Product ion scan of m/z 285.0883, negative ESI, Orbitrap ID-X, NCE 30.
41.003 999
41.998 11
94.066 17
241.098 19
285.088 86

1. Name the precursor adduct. [M-H]-
2. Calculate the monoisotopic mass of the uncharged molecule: 286.0954
3. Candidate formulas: C15H14N2O4 (+0.8 ppm), C10H15ClN6O2 (+3.8 ppm), C18H13F3 (-4.7 ppm); 18 CHNOPSFCl formulas within 5 ppm
4. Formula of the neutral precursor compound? C15H14N2O4
5. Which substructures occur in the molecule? carboxylic acid, amide, benzene ring, pyrrolidine
6. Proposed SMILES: O=C(O)C1CCN(C(=O)c2cc(-c3ccccc3)no2)C1
